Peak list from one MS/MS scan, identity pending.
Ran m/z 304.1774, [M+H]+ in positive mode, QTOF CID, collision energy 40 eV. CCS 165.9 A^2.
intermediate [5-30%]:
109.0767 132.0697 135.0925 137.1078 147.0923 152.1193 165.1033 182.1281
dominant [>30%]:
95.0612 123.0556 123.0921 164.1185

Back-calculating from [M+H]+, 304.1774 - 1.0073 yields a neutral mass of 303.1701 Da.
Taking C15H21N5O2 from the 14 candidates at 10 ppm (+2.0 ppm error, RDBE 8).
Fragment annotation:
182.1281 C9H16N3O+, loss of C6H6N2O
164.1185 C9H14N3+, loss of C6H8N2O2
123.0921 C7H11N2+, loss of C8H11N3O2
123.0556 C6H7N2O+, loss of C9H15N3O
95.0612 C5H7N2+, loss of C10H15N3O2
It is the C15H21N5O2 compound drawn as Cc1cc(CC(=O)NC2CCOC2c2cnn(C)c2C)n[nH]1.
